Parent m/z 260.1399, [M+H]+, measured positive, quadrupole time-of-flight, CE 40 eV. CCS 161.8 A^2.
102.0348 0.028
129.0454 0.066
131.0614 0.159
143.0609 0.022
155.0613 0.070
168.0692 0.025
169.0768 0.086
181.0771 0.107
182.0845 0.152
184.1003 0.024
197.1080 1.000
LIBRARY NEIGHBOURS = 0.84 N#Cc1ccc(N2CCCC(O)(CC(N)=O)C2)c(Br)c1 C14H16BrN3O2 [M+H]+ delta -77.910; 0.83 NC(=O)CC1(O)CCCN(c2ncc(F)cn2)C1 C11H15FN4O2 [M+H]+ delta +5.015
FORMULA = C14H17N3O2
SMILES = N#Cc1ccc(N2CCCC(O)(CC(N)=O)C2)cc1
